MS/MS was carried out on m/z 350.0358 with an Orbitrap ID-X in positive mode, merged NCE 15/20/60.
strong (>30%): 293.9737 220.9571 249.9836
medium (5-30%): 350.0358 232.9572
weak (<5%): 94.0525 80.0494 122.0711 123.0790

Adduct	[M+H]+
Formula	C11H16IN3O2
Smiles	O(C(=O)N1CCc2nc(I)[nH]c2C1)C(C)(C)C
